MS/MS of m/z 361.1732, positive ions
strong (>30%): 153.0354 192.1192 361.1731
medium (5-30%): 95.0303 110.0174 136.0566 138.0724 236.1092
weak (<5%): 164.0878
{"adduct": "[M+H]+", "candidate_formulas": "C11H24F3N6O2P (+2.4 ppm), C20H22F2N2O2 (+2.7 ppm), C25H25Cl (+4.0 ppm), C14H25ClN6O3 (-4.8 ppm); 69 CHNOPSFCl formulas within 10 ppm", "formula": "C20H22F2N2O2", "smiles": "COc1ccc(C(=O)NC2CCN(c3cc(C)ccc3F)CC2)c(F)c1", "instrument": "Bruker timsTOF Pro 2", "collision_energy": "stepped 20/40/60 eV", "ccs": "185.5"}
